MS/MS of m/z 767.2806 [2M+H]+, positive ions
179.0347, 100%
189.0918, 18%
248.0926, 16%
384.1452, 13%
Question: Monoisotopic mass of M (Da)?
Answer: 383.1369
Question: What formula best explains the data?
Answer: C21H21NO6
Question: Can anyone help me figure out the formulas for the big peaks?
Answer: 384.1452 C21H22NO6+, 248.0926 C13H14NO4+, 189.0918 C12H13O2+, 179.0347 C9H7O4+
Question: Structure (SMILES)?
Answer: C(=O)(c1cccc(OCC(=O)O)c1)N1CCCC1c1cccc2c1OCCO2
Question: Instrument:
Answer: Bruker timsTOF Pro 2
Question: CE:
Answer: 60 eV
Question: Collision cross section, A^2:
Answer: 258.9
